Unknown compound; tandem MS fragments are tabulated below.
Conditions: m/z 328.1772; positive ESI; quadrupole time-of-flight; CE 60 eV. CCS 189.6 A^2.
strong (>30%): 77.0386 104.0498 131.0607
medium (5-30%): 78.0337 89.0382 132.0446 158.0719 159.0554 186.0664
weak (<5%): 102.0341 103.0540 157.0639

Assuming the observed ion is [M+H]+, M is 328.1772 - 1.0073 = 327.1699 Da.
Taking C17H21N5O2 from the 30 candidates at 10 ppm (+1.2 ppm error, RDBE 10).
Breaking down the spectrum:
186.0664 C10H8N3O+, loss of C7H14N2O
158.0719 C9H8N3+, loss of C8H14N2O2
132.0446 C8H6NO+, loss of C9H16N4O
131.0607 C8H7N2+, loss of C9H15N3O2
104.0498 C7H6N+, loss of C10H16N4O2
89.0382 C7H5+, loss of C10H17N5O2
78.0337 C5H4N+, loss of C12H18N4O2
77.0386 C6H5+, loss of C11H17N5O2; phenyl
Assigned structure Cc1cc(C(=O)N2CC3OCCN(C)C3C2)ccc1-n1cncn1; molecular formula C17H21N5O2.
